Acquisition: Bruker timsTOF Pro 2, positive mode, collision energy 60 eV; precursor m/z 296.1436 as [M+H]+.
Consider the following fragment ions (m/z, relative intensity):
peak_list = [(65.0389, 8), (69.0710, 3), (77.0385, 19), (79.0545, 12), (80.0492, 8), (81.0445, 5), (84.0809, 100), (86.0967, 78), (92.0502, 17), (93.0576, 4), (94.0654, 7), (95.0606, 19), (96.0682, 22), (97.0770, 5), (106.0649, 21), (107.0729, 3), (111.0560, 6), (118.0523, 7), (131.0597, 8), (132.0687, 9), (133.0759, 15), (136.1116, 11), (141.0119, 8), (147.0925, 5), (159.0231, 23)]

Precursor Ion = C14H22N3O2S+
Diagnostic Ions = 84.0809 = tetrahydropyridinium (piperidine type)
Formula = C14H21N3O2S
Rdbe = 6
Smiles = CC#CCn1nc(C)c(S(=O)(=O)N2CCCCC2)c1C
